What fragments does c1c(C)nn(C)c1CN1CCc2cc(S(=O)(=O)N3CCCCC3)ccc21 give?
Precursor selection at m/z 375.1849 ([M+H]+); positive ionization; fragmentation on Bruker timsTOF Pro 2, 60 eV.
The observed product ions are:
(97.077;0.04) [C5H9N2+],
(109.077;1.00) [C6H9N2+],
(130.066;0.04) [C9H8N+],
(131.074;0.17) [C9H9N+],
(279.117;0.05) [C14H19N2O2S+]
Ion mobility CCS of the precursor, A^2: 201.1
